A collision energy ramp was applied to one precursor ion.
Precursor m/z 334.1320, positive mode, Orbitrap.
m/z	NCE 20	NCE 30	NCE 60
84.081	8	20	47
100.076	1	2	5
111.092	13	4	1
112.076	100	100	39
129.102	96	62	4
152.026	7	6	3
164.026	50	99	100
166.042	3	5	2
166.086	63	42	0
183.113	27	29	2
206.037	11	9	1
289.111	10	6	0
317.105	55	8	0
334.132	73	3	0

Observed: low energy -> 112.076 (C6H10NO+) base peak; high energy -> 164.026 (C9H7ClN+) base peak.
{"adduct": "[M+H]+", "fragments": "317.105 C17H18ClN2O2+, 289.111 C16H18ClN2O+, 206.037 C11H9ClNO+, 183.113 C9H15N2O2+, 166.086 C9H12NO2+, 164.026 C9H7ClN+, 129.102 C6H13N2O+, 112.076 C6H10NO+", "formula": "C17H20ClN3O2", "smiles": "NC(=O)C1CCCN(C(=O)CCn2ccc3cc(Cl)ccc32)C1"}
